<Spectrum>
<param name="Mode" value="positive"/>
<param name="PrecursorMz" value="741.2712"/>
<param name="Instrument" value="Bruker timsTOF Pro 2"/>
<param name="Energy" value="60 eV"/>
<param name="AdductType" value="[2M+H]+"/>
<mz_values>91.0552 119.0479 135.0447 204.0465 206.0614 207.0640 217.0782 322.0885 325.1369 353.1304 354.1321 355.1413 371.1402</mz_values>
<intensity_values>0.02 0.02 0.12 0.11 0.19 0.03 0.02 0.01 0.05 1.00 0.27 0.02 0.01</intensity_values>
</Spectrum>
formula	C20H19FN2O4
groups	carboxylic acid, amide, lactam, benzene ring, aryl fluoride
smiles	CN(Cc1ccc(C(=O)O)cc1)C(=O)c1cc(N2CCCC2=O)ccc1F
